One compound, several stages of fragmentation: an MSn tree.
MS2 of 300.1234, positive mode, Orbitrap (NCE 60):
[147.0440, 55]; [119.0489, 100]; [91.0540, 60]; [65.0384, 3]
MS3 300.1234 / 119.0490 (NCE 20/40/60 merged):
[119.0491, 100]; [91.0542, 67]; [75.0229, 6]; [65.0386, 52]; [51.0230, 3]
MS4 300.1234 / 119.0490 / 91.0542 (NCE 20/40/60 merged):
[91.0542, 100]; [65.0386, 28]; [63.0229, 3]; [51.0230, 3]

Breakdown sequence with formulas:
C17H18NO4+, minus C9H11NO3 gives C8H7O+, minus CO gives C7H7+
Which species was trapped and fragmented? [M+H]+
Molecular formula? C17H17NO4
Is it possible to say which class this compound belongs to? Hydroxycinnamic acids and derivatives
Putative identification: N-trans-p-Coumaroyloctopamine
Which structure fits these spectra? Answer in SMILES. O=C(C=Cc1ccc(O)cc1)NCC(O)c1ccc(O)cc1
